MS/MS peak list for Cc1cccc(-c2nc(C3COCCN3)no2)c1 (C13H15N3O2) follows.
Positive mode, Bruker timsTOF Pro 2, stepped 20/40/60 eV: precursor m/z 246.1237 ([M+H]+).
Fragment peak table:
"m/z","相対強度"
"65.039","0.02"
"86.060","1.00"
"91.054","0.31"
"119.049","0.37"
"161.097","0.02"
"216.115","0.02"
"246.124","0.06"
Collision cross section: 162.2
